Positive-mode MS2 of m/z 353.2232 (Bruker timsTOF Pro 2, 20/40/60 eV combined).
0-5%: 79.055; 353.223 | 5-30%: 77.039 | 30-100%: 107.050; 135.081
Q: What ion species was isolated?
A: [M+H]+
Q: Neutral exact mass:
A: 352.2151
Q: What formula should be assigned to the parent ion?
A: C22H29N2O2+
Q: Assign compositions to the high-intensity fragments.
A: 135.081 C9H11O+; 107.050 C7H7O+; 77.039 C6H5+
Q: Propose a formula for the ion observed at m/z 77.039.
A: C6H5+
Q: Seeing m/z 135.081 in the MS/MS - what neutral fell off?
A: C13H18N2O
Q: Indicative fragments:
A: 107.050 = hydroxybenzyl; 77.039 = phenyl
Q: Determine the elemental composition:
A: C22H28N2O2
Q: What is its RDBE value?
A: 10
Q: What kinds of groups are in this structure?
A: amide, tertiary amine, benzene ring
Q: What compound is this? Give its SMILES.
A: CCOc1ccc(CN(C)CC(=O)NC2CCCc3ccccc32)cc1
Q: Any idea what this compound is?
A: 2-{[(4-ethoxyphenyl)methyl](methyl)amino}-N-(1,2,3,4-tetrahydronaphthalen-1-yl)acetamide
